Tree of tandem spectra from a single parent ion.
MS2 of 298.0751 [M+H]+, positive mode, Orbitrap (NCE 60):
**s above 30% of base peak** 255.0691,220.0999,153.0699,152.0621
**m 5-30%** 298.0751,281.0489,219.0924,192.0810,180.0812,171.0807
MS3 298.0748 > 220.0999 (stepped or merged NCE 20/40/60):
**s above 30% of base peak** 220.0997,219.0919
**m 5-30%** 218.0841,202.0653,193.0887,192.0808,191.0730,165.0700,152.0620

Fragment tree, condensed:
C16H13ClN3O+ -(CHClNO)-> C15H12N2+
Molecular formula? C16H12ClN3O. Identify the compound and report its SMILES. Nc1nc(=O)n(-c2cccc(-c3ccccc3)c2)cc1Cl.
